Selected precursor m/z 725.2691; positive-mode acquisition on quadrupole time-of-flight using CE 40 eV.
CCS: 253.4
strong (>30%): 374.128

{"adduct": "[2M+Na]+", "neutral_mass": "351.1394", "formula": "C17H19F2N3O3"}
